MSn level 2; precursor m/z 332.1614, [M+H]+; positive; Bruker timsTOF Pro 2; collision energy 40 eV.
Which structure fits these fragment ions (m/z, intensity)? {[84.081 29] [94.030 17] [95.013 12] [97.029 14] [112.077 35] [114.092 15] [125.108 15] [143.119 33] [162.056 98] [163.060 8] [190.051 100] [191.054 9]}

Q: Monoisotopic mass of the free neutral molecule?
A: 331.1532
Q: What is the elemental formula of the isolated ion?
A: C17H22N3O4+
Q: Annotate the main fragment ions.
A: 190.051 C10H8NO3+; 162.056 C9H8NO2+; 143.119 C7H15N2O+; 112.077 C6H10NO+; 84.081 C5H10N+
Q: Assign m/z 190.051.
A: C10H8NO3+
Q: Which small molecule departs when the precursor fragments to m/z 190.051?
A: C7H14N2O
Q: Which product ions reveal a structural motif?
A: 84.081 = tetrahydropyridinium (piperidine type)
Q: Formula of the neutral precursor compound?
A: C17H21N3O4
Q: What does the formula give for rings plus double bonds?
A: 9
Q: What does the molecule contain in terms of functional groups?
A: amide; piperidine; furan
Q: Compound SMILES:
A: CNC(=O)C1CCCN(C(=O)Cc2nc(-c3ccco3)oc2C)C1
Q: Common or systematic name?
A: 1-{2-[2-(furan-2-yl)-5-methyl-1,3-oxazol-4-yl]acetyl}-N-methylpiperidine-3-carboxamide
